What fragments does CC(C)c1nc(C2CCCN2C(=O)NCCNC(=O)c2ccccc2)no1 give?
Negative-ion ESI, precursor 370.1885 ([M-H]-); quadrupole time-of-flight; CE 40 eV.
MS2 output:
86.062/36 = C4H8NO-|93.047/6 = C5H5N2-|111.057/100 = C5H7N2O-|163.087/2 = C9H11N2O-|180.113/25 = C9H14N3O-|180.119/10|370.184/2
CCS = 190.7
